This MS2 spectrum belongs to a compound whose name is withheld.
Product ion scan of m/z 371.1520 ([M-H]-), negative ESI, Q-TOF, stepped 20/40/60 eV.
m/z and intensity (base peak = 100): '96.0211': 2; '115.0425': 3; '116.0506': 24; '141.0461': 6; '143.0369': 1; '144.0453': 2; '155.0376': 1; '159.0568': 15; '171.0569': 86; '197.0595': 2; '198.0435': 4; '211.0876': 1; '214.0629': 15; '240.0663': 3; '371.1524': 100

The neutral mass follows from [M-H]- as 371.1520 + 1.0073 = 372.1593 Da.
The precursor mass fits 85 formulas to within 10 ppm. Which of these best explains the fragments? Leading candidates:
C14H22ClFN8O +1.0 ppm, 99%
C19H21FN4O3 -1.3 ppm, 100%
C13H22FN8O2P +1.4 ppm, 100%
C22H20N4O2 +1.7 ppm, 100%
C12H18F2N10O2 +2.8 ppm, 100%
Rather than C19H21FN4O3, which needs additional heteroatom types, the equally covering C22H20N4O2 is selected (+1.7 ppm, RDBE 15).
Interpreting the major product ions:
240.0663 C12H8N4O2-, loss of C10H11
214.0629 C11H8N3O2-, loss of C11H11N
198.0435 C11H6N2O2-, loss of C11H13N2
171.0569 C10H7N2O-, loss of C12H12N2O
159.0568 C9H7N2O-, loss of C13H12N2O
141.0461 C9H5N2-, loss of C13H14N2O2
116.0506 C8H6N-, loss of C14H13N3O2
115.0425 C8H5N-, loss of C14H14N3O2
Substructure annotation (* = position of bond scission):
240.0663 *c1noc(CNC(=O)c2cc3ccccc3[nH]2)n1
171.0569 *CNC(=O)c1cc2ccccc2[nH]1
159.0568 *NC(=O)c1cc2ccccc2[nH]1
116.0506 *c1cc2ccccc2[nH]1
Best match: O=C(NCc1nc(C2CCCc3ccccc32)no1)c1cc2ccccc2[nH]1 [C22H20N4O2]
